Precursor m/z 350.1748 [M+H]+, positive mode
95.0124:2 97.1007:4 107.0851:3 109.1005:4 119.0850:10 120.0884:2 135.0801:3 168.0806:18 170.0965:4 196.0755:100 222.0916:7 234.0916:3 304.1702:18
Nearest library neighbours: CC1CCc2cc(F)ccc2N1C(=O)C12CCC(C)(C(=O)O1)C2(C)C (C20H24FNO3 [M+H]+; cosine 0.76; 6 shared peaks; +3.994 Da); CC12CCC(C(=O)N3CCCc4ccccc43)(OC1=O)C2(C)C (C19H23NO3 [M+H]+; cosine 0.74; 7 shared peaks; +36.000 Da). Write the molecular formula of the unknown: C22H23NO3. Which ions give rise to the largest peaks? 304.1702 C21H22NO+, 222.0916 C15H12NO+, 196.0755 C13H10NO+, 168.0806 C12H10N+, 119.0850 C9H11+. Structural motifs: lactone; amide; benzene ring. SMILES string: CC12CCC(C(=O)N(c3ccccc3)c3ccccc3)(OC1=O)C2(C)C. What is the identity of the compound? 4,7,7-trimethyl-3-oxo-N,N-diphenyl-2-oxabicyclo[2.2.1]heptane-1-carboxamide. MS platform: Orbitrap ID-X. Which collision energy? 30% (normalized).
